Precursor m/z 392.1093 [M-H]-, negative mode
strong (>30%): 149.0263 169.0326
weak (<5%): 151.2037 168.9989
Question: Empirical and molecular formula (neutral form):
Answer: C18H18ClF2N5O
Question: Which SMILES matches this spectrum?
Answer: c1cc(Cl)cc(C2(CNc3ccc4nnc(C(F)F)n4n3)CCOCC2)c1
Question: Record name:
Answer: N-{[4-(3-chlorophenyl)oxan-4-yl]methyl}-3-(difluoromethyl)-[1,2,4]triazolo[4,3-b]pyridazin-6-amine
Question: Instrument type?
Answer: Bruker timsTOF Pro 2
Question: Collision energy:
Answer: 60 eV
Question: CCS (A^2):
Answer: 193.9
